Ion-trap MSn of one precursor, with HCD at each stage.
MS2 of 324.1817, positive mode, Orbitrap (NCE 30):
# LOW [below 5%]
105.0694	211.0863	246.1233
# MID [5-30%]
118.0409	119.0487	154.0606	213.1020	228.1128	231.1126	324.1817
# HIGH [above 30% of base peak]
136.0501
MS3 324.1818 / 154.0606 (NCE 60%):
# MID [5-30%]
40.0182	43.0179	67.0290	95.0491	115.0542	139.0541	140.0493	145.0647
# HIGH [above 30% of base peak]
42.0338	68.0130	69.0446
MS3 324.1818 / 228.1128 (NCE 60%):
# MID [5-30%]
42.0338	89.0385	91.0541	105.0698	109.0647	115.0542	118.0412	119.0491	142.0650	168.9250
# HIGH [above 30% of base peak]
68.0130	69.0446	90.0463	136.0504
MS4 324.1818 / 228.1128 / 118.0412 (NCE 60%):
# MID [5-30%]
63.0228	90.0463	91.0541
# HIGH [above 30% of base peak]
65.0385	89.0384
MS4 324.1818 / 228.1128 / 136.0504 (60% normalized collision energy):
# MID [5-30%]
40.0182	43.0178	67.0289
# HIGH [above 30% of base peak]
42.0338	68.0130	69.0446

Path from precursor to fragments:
C18H22N5O+, minus C5H8N2 gives C13H14N3O+, minus C5H8N3 gives C8H6O+
C18H22N5O+, minus C5H8N2 gives C13H14N3O+, minus C7H8 gives C6H6N3O+
1. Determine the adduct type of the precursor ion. [M+H]+
2. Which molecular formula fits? C18H21N5O
3. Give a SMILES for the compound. Cc1cc(C)n(Cc2cccc(C(=O)Nc3c(C)n[nH]c3C)c2)n1
